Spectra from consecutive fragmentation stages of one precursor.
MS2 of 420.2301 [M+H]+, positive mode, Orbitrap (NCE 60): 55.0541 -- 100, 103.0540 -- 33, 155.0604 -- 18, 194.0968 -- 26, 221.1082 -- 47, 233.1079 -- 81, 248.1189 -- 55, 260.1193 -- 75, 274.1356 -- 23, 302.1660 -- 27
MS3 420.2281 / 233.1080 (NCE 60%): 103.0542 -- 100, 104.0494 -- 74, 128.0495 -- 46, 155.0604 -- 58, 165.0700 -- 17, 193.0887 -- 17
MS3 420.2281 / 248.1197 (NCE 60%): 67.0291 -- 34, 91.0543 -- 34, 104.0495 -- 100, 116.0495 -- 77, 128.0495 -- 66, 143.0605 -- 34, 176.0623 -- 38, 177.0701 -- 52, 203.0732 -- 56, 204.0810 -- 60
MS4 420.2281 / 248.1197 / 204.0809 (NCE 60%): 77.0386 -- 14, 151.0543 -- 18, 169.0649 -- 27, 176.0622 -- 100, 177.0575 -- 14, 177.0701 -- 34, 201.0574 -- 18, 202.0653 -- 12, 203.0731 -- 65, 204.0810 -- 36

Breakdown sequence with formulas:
C25H30N3O3+, minus C9H17NO3 gives C16H13N2+
Q: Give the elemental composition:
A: C25H29N3O3
Q: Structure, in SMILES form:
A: CC(C)N(CCCCOCC(=O)O)c1cnc(-c2ccccc2)c(-c2ccccc2)n1
